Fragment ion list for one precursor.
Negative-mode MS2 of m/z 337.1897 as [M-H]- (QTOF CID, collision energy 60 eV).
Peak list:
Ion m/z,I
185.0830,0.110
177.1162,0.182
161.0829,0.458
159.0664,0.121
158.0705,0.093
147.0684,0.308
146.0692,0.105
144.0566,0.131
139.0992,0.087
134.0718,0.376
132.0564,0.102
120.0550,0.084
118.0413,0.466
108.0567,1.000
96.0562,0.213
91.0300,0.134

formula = C17H22N8
smiles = Cc1nnc(C2CN(C)CC23CN(c2nnc(C)c(C)c2C#N)C3)[nH]1
